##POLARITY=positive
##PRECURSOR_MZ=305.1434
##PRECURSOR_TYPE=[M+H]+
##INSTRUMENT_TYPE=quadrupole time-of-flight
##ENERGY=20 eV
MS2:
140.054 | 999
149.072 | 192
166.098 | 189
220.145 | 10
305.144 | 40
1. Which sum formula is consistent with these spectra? C15H20N4OS
2. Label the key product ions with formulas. 166.098 C8H12N3O+; 149.072 C8H9N2O+; 140.054 C7H10NS+
3. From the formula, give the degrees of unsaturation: 8
4. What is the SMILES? CCC(C)(NC(=O)c1cc(C2CC2)n(C)n1)c1nccs1
